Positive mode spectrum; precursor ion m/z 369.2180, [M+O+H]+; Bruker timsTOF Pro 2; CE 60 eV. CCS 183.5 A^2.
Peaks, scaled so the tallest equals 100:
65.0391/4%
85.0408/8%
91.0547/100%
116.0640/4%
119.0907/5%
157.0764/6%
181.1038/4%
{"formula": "C22H28N2O2", "smiles": "c1ccccc1CN1CCOC(CNC(=O)C(CC)c2ccccc2)C1", "name": "N-[(4-benzylmorpholin-2-yl)methyl]-2-phenylbutanamide"}
